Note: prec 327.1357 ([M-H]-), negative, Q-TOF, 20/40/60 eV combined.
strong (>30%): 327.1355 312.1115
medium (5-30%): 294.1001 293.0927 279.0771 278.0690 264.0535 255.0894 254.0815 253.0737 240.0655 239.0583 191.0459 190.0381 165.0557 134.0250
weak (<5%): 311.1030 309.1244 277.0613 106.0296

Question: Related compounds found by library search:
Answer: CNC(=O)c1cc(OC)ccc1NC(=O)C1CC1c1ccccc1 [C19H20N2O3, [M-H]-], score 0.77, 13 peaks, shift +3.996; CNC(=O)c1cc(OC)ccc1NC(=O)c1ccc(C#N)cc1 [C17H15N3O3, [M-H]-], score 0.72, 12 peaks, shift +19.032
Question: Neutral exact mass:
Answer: 328.1423
Question: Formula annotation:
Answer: C18H20N2O4
Question: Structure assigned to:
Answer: 5-methoxy-2-(3-methoxy-4-methylbenzamido)-N-methylbenzamide
Question: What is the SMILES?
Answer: CNC(=O)c1cc(OC)ccc1NC(=O)c1ccc(C)c(OC)c1
